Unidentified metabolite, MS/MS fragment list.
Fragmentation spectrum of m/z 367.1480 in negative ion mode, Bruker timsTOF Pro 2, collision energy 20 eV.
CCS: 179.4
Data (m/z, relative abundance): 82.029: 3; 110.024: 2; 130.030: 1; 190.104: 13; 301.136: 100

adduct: [M+HCOO]-
formula: C17H20F2N2O2
smiles: O=C1CCC(C(=O)NCC2(c3c(F)cccc3F)CCCC2)N1
